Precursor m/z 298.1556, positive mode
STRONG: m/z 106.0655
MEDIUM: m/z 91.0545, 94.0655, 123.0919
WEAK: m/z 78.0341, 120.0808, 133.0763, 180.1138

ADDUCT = [M+H]+
CANDIDATE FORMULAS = C17H19N3O2 (+2.0 ppm), C9H23N5O4S (+4.2 ppm), C9H24ClN7S (-6.5 ppm); 22 CHNOPSFCl formulas within 10 ppm
FORMULA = C17H19N3O2
PRECURSOR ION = C17H20N3O2+
DIAGNOSTIC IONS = 91.0545 = benzyl/tropylium
SMILES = C(NC(=O)Cc1ccccc1)C(=O)NCCc1ccccn1
INSTRUMENT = Bruker timsTOF Pro 2
COLLISION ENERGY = 40 eV
CCS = 165.8
